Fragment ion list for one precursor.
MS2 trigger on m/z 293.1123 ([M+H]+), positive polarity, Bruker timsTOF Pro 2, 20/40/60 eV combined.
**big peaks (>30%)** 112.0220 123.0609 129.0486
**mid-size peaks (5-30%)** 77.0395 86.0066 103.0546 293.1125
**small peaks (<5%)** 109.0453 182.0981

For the [M+H]+ case the neutral comes to 293.1123 - 1.0073 = 292.1050 Da.
Taking C15H17FN2OS from the 39 candidates at 10 ppm (+1.6 ppm error, RDBE 8).
Can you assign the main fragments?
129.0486 C5H9N2S+, loss of C10H9FO
123.0609 C8H8F+, loss of C7H10N2OS
112.0220 C5H6NS+, loss of C10H12FNO
109.0453 C7H6F+, loss of C8H12N2OS; fluorobenzyl
103.0546 C8H7+, loss of C7H11FN2OS
Substructure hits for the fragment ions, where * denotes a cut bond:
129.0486 *NC(C)c1nccs1
123.0609 *C(C)c1ccc(F)cc1
112.0220 *C(C)c1nccs1
109.0453 *C(*)c1ccc(F)cc1
All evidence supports C15H17FN2OS with the connectivity CC(CC(=O)NC(C)c1nccs1)c1ccc(F)cc1.
